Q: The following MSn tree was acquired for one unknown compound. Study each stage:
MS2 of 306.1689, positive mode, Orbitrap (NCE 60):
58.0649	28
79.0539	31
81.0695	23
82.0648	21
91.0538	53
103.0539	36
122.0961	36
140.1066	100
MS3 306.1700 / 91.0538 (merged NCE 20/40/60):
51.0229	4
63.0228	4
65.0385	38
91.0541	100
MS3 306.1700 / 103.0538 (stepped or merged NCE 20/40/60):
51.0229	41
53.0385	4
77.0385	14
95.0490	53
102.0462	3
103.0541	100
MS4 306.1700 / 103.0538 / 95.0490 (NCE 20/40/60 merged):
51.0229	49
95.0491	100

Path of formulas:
C17H24NO4+, minus C10H17NO4 gives C7H7+
C17H24NO4+, minus C9H17NO4 gives C8H7+
adduct: [M+H]+
formula: C17H23NO4
class: Alkaloids and derivatives > Tropane alkaloids
smiles: CN1C2CC(OC(=O)C(CO)c3ccccc3)CC1C(O)C2
name: anisodamine
reported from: Hyoscyamus albus, Anisodus tanguticus and others
